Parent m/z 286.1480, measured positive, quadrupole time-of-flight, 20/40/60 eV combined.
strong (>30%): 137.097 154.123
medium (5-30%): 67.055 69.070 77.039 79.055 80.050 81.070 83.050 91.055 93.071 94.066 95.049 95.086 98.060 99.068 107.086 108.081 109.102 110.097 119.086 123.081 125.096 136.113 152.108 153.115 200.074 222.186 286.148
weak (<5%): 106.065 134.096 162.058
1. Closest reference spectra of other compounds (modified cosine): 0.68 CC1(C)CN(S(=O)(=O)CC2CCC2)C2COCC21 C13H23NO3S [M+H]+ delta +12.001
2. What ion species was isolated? [M+H]+
3. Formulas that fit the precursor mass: C14H23NO3S (+3.0 ppm), C11H22ClF2N3O (-4.3 ppm), C10H23NO8 (-5.8 ppm), C8H24N5O2PS (+6.6 ppm); 18 CHNOPSFCl formulas within 10 ppm
4. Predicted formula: C14H23NO3S
5. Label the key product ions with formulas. 154.123 C9H16NO+; 153.115 C9H15NO+; 137.097 C9H13O+
6. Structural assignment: O=S(=O)(CC1CCC1)N1CC2(CCCO2)C1C1CC1
